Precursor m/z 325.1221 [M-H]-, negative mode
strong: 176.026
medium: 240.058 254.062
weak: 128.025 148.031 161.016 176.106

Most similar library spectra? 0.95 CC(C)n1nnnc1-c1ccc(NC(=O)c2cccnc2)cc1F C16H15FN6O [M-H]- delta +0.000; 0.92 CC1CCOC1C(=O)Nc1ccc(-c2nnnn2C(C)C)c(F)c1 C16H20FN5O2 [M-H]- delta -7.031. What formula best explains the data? C16H15FN6O. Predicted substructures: amide; benzene ring; pyridine; aryl fluoride. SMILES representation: CC(C)n1nnnc1-c1ccc(NC(=O)c2ccncc2)cc1F. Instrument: Bruker timsTOF Pro 2. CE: 40 eV. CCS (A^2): 179.8.
